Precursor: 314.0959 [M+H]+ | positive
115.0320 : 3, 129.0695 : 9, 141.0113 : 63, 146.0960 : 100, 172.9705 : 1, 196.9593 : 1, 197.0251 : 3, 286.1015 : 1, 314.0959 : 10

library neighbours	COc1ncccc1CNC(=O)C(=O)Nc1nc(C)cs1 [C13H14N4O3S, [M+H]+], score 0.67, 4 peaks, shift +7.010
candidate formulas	C16H15N3O2S (+0.4 ppm), C14H17FNO4P (+2.2 ppm), C11H18F3N3S2 (-2.6 ppm), C7H15F4N3O6 (-3.4 ppm); 26 CHNOPSFCl formulas within 5 ppm
formula	C16H15N3O2S
precursor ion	C16H16N3O2S+
smiles	Cc1cc(N2C(=O)C3CCC(c4ccccc4)N3C2=O)sn1
instrument	Orbitrap ID-X
collision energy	NCE 30%
